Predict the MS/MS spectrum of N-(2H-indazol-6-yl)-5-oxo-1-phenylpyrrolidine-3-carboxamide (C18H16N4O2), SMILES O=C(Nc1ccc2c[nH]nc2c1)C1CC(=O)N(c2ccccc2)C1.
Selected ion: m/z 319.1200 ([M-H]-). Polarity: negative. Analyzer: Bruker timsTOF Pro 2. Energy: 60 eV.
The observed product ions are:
mz,intensity
91.030,9
92.051,13
104.051,47
117.046,15
132.057,100
142.040,4
143.062,7
144.056,16
158.036,34
158.062,23
168.056,14
170.035,10
171.043,8
171.056,2
184.052,18
186.067,19
Collision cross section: 182.8
